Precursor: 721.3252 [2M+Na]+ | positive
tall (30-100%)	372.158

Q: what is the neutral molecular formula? C22H23NO3. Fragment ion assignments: 372.158 C22H23NNaO3+. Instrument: Bruker timsTOF Pro 2. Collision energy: 40 eV. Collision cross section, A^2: 262.1.
